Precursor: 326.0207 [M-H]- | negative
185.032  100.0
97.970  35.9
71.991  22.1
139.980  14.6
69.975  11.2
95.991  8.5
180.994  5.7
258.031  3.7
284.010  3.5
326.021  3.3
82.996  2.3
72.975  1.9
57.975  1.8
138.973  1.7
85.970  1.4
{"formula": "C13H8F3N3O2S", "smiles": "O=c1cc(O)[nH]c2nc(Nc3cccc(C(F)(F)F)c3)sc12", "instrument": "Orbitrap ID-X", "collision_energy": "60% (normalized)"}
